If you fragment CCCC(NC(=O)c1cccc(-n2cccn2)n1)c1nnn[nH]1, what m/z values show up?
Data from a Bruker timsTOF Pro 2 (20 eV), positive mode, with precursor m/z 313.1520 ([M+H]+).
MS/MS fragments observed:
mass/charge  Abundance    Ion
144.0558     0.33         C8H6N3+
146.0721     0.03         C8H8N3+
172.0513     0.55         C9H6N3O+
189.0766     0.05         C9H9N4O+
225.1140     0.17         C13H13N4+
243.1247     1.00         C13H15N4O+
313.1530     0.02         C14H17N8O+
Collision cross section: 175.9
